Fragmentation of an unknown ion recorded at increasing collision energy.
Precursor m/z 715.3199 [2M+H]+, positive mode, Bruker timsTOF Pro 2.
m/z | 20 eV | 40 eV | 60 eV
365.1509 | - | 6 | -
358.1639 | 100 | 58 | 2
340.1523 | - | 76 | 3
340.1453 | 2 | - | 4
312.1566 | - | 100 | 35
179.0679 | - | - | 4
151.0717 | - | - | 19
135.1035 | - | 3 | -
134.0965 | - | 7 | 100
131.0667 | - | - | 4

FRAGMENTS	340.1523 C18H21F3NO2+; 312.1566 C17H21F3NO+; 134.0965 C9H12N+
FORMULA	C18H22F3NO3
SMILES	CC(CNC(=O)C1CCCC(C(F)(F)F)C1)(C(=O)O)c1ccccc1
